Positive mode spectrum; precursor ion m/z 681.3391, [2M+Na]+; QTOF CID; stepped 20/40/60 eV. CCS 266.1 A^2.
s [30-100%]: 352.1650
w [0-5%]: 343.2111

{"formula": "C18H23N3O3", "rdbe": "9"}
